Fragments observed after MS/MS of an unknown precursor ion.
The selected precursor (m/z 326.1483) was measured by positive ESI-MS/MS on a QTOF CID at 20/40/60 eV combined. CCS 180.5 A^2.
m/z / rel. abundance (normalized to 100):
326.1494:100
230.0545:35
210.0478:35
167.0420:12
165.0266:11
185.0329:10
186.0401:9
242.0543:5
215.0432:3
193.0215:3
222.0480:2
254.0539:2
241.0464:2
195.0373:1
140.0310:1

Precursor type [M+H]+; M(neutral) = 326.1483 - 1.0073 = 325.1410 Da.
Within 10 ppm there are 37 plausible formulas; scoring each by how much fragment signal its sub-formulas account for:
C16H18F3N3O +2.5 ppm, 97%
C10H20FN5O6 +3.9 ppm, 92%
C13H25ClFN3OS +5.9 ppm, 87%
C19H17F2N3 +6.1 ppm, 84%
C16H18F3N3O accounts for the largest share of fragment intensity and is selected (+2.5 ppm, RDBE 8).
Interpretation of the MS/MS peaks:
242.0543 C10H7F3N3O+, loss of C6H12
230.0545 C9H7F3N3O+, loss of C7H12
210.0478 C9H6F2N3O+, loss of C7H13F
186.0401 C8H5F3N2+, loss of C8H14NO
185.0329 C8H4F3N2+, loss of C8H15NO
167.0420 C8H5F2N2+, loss of C8H14FNO
Explained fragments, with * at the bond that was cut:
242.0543 *CNC(=O)c1ccc2nc(C(F)(F)F)cn2c1
230.0545 *NC(=O)c1ccc2nc(C(F)(F)F)cn2c1
186.0401 *c1ccc2nc(C(F)(F)F)cn2c1
185.0329 *c1ccc2nc(C(F)(F)F)cn2c1
So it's c1(C(=O)NCC2(C(C)C)CC2)ccc2nc(C(F)(F)F)cn2c1, which fits C16H18F3N3O.
